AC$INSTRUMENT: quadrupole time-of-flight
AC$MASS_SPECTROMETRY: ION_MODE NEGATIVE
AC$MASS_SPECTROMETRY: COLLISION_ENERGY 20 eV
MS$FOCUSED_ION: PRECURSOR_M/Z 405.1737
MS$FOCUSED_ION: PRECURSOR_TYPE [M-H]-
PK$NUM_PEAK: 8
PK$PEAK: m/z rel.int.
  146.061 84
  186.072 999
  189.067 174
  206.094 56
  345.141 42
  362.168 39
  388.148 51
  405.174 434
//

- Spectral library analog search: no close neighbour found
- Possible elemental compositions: C23H23FN4O2 (+1.2 ppm), C13H30ClF2N6O2P (-3.6 ppm), C25H26O5 (+7.3 ppm), C14H27ClN8O4 (-8.4 ppm); 127 CHNOPSFCl formulas within 10 ppm
- Chemical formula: C23H23FN4O2
- Assigned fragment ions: 388.148 C23H19FN3O2-, 206.094 C10H12N3O2-, 189.067 C10H9N2O2-, 186.072 C12H9FN-, 146.061 C9H8NO-
- Structural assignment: NC(=O)NC(CC(=O)N1CC=C(c2c[nH]c3cc(F)ccc23)CC1)c1ccccc1
